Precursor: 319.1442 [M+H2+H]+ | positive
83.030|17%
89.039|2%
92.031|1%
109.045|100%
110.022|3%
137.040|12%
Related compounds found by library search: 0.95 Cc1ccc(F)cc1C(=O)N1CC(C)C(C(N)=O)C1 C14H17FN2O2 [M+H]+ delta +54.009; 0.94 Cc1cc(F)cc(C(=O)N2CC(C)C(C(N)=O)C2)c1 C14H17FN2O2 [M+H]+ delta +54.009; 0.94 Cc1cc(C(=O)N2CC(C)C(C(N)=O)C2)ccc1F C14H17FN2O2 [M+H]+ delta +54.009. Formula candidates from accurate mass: C12H26ClO5P (+2.0 ppm), C17H17FN2O3 (-3.3 ppm), C9H19ClF2N6O2 (-4.2 ppm); 52 CHNOPSFCl formulas within 10 ppm. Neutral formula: C17H17FN2O3. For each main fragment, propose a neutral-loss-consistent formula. 137.040 C8H6FO+, 109.045 C7H6F+, 83.030 C5H4F+. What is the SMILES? O=C(NC1COc2ccc(F)cc2C1)c1noc2c1CCCC2. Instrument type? Bruker timsTOF Pro 2. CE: 60 eV. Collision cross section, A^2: 168.2.
